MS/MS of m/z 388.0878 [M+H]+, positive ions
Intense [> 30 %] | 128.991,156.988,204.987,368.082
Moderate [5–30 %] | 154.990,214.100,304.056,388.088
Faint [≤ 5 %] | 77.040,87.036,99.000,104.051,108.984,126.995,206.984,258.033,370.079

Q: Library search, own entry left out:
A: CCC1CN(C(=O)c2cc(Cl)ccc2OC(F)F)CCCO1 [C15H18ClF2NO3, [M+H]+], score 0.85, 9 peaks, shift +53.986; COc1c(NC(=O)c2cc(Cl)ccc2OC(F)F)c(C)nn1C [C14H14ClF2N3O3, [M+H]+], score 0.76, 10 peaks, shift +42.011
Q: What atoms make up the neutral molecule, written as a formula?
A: C16H16ClF2N3O4
Q: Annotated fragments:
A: 368.082 C16H16ClFN3O4+; 304.056 C13H13ClF2NO3+; 204.987 C8H4ClF2O2+
Q: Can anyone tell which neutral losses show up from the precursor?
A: FH (hydrogen fluoride) to 368.082
Q: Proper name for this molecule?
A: 5-[(2R,4S)-1-[5-chloro-2-(difluoromethoxy)benzoyl]-4-methoxypyrrolidin-2-yl]-3-methyl-1,2,4-oxadiazole
Q: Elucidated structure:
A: COC1CC(c2nc(C)no2)N(C(=O)c2cc(Cl)ccc2OC(F)F)C1
Q: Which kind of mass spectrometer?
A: Bruker timsTOF Pro 2
Q: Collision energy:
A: 20/40/60 eV combined
Q: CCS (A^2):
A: 178.8
